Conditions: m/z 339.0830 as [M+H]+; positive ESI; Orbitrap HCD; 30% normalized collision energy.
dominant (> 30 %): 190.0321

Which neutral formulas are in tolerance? C15H18N2O3S2 (-0.5 ppm), C11H15FN2O9 (-1.3 ppm), C14H14N2O8 (+2.1 ppm); 54 CHNOPSFCl formulas within 5 ppm
Molecular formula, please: C15H18N2O3S2
Label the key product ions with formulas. 190.0321 C10H8NOS+
Assign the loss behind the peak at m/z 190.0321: C5H11NO2S
Structure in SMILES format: Cc1ccc(-c2c[nH]cc2C(=O)N2CCC(S(C)(=O)=O)C2)s1
